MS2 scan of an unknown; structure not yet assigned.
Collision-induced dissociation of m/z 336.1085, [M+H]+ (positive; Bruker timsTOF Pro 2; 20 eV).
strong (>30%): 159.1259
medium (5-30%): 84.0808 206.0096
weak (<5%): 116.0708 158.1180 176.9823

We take [M+H]+, so the intact neutral weighs 336.1085 - 1.0073 = 335.1012 Da.
Formula: C14H19F2NO4S, +2.8 ppm, RDBE 5 (one of 71 candidates at 10 ppm).
Explained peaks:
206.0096 C7H6F2NO2S+, loss of C7H14O2
159.1259 C8H17NO2+, loss of C6H3F2O2S
158.1180 C8H16NO2+, loss of C6H4F2O2S
84.0808 C5H10N+, loss of C9H10F2O4S
With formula C14H19F2NO4S, the structure that explains the spectrum is COCC1CN(S(=O)(=O)c2cccc(F)c2F)CC(C)(C)O1.
The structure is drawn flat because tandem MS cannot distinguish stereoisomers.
